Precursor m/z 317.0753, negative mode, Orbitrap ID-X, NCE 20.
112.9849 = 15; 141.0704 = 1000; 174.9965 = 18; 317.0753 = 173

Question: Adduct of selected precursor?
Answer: [M-H]-
Question: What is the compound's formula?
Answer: C19H14N2OS
Question: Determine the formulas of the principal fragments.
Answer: 141.0704 C11H9-
Question: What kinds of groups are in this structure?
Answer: amide, benzene ring, thiazole
Question: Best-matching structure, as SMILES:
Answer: O=C(Cc1cccc2ccccc12)Nc1ccc2scnc2c1
